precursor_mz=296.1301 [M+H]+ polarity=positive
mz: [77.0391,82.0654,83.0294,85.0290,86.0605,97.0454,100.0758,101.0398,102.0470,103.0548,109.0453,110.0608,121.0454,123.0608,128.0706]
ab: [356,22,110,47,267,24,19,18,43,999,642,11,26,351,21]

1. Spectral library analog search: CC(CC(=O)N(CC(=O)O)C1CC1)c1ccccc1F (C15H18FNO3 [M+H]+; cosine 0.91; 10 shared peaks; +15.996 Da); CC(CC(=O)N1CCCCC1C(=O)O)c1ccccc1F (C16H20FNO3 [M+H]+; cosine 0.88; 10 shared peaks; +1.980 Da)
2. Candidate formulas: C16H14FN5 (-1.7 ppm), C15H18FNO4 (+2.8 ppm), C13H20F3NOS (+3.6 ppm), C13H23F2NS2 (-4.0 ppm), C16H19F2NS (+7.4 ppm); 26 CHNOPSFCl formulas within 10 ppm
3. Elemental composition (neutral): C15H18FNO4
4. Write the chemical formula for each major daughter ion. 123.0608 C8H8F+; 109.0453 C7H6F+; 86.0605 C4H8NO+; 85.0290 C4H5O2+; 77.0391 C6H5+
5. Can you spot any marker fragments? 109.0453 = fluorobenzyl; 77.0391 = phenyl
6. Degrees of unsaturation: 7
7. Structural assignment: O=C(O)CC1CN(C(=O)CCc2ccccc2F)CCO1
8. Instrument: Bruker timsTOF Pro 2
9. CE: 60 eV
10. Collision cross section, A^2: 159.7
